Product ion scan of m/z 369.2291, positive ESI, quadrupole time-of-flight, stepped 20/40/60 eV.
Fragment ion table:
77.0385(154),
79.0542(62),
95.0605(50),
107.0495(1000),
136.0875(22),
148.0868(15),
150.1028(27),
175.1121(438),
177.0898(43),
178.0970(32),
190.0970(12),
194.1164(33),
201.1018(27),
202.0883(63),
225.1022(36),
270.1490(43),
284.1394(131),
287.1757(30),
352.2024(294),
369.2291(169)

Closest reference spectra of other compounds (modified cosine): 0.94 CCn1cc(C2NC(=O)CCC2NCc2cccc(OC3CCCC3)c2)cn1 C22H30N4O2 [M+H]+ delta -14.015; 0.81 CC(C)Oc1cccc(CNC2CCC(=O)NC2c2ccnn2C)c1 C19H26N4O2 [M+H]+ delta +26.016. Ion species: [M+H]+. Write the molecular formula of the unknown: C21H28N4O2. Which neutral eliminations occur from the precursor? H3N (ammonia) to 352.2024. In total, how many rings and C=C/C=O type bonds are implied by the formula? 10. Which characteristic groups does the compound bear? lactam; secondary amine; benzene ring; pyrazole. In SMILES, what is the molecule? Cn1cc(C2NC(=O)CCC2NCc2cccc(OC3CCCC3)c2)cn1.
